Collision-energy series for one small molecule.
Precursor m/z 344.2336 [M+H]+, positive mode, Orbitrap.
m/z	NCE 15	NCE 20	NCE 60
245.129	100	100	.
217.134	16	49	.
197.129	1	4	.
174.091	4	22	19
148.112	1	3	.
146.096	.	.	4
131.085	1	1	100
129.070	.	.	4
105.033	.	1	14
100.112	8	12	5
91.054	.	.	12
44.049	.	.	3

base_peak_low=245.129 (C14H17N2O2+); base_peak_high=131.085 (C10H11+)
Suggest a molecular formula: C20H29N3O2
Annotation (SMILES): O=C(NC(C)C(=O)N1CCCCC1C)N1CCCC1c1ccccc1
